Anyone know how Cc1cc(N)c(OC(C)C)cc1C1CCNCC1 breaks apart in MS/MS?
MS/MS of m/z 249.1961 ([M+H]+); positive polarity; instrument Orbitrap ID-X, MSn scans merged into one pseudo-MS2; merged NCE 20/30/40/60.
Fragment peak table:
42.034/6% C2H4N+,55.054/35% C4H7+,56.049/28% C3H6N+,67.054/3% C5H7+,79.054/4%,82.065/3% C5H8N+,84.080/100% C5H10N+,95.049/3%,107.049/3% C7H7O+,124.075/14% C7H10NO+,166.122/27% C10H16NO+,249.196/27% C15H25N2O+
